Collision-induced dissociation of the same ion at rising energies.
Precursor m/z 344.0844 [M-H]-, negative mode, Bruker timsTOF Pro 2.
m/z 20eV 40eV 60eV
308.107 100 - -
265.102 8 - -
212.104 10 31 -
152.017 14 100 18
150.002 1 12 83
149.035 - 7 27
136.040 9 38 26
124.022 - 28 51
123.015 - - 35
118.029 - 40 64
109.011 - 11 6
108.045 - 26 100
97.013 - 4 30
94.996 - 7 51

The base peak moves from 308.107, C14H18N3O3S-, at the lowest energy to 108.045, C6H6NO-, at the highest.
Fragments	308.107 C14H18N3O3S-; 212.104 C9H14N3O3-; 152.017 C7H6NOS-; 150.002 C7H4NOS-; 124.022 C6H6NS-; 123.015 C6H5NS-; 109.011 C6H5S-; 108.045 C6H6NO-
Formula	C14H20ClN3O3S
Smiles	O=C(CNC(=O)Cc1ccc(Cl)s1)NCCN1CCOCC1
